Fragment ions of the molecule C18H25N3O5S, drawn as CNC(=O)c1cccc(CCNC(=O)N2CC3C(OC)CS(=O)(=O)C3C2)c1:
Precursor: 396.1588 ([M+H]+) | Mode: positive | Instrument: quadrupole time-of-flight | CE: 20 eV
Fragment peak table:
DOMINANT: m/z 192.0697 [C7H14NO3S+] / 396.1588 [C18H26N3O5S+]
INTERMEDIATE: m/z 205.0980 [C11H13N2O2+] / 365.1172 [C17H21N2O5S+]
